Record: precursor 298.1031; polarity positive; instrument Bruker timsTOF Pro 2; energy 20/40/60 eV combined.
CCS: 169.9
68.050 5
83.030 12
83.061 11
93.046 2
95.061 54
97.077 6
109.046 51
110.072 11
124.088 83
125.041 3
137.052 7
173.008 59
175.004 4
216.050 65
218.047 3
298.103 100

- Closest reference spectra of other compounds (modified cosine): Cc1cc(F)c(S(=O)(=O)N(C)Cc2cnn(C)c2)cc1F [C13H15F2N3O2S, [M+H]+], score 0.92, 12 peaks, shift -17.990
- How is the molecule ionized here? [M+H]+
- Neutral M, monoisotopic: 297.0947
- MolecularFormula: C13H16FN3O2S
- Top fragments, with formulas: 216.050 C9H11FNO2S+; 173.008 C7H6FO2S+; 109.046 C7H6F+; 97.077 C5H9N2+; 83.061 C4H7N2+
- Give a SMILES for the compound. Cc1ccc(F)c(S(=O)(=O)N(C)Cc2cnn(C)c2)c1
